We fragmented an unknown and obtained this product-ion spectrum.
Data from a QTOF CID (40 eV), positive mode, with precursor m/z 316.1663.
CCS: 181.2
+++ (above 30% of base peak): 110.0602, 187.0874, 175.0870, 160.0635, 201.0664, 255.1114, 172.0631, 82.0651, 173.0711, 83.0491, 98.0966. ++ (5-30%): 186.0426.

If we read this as [M+H]+, the neutral should be 316.1663 - 1.0073 = 315.1590 Da.
Got 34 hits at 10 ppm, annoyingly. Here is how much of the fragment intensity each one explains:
C17H21N3O3 +2.3 ppm, 100%
C15H26NO4P -2.9 ppm, 87%
C16H26ClNO3 -3.5 ppm, 87%
C10H18FN9O2 +7.2 ppm, 94%
Result: C17H21N3O3 explains the most MS/MS signal at +2.3 ppm, RDBE 9.
Here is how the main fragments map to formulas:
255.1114 C15H15N2O2+, loss of C2H7NO
201.0664 C11H9N2O2+, loss of C6H13NO
187.0874 C11H11N2O+, loss of C6H11NO2
175.0870 C10H11N2O+, loss of C7H11NO2
173.0711 C10H9N2O+, loss of C7H13NO2
172.0631 C10H8N2O+, loss of C7H14NO2
160.0635 C9H8N2O+, loss of C8H14NO2
110.0602 C6H8NO+, loss of C11H14N2O2
82.0651 C5H8N+, loss of C12H14N2O3
Substructures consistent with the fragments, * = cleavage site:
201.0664 *C(=O)Nc1ccc(OC)c2ncccc12
175.0870 *Nc1ccc(OC)c2ncccc12
173.0711 *Nc1ccc(OC)c2ncccc12
172.0631 *Nc1ccc(OC)c2ncccc12
Everything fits COCC1(C(=O)Nc2ccc(OC)c3ncccc23)CCNC1, a C17H21N3O3 molecule.
